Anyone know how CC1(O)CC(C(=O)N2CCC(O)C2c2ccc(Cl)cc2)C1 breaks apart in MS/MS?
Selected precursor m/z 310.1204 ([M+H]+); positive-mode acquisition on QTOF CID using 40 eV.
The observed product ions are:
{"peaks": [[95.049,100],[67.054,67],[125.016,37],[65.038,16],[124.076,13],[112.076,13],[180.059,10],[128.062,10],[96.080,9],[86.060,9],[138.996,7],[151.031,6],[163.030,6],[179.063,6],[144.094,5]]}
CCS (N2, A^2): 171.2
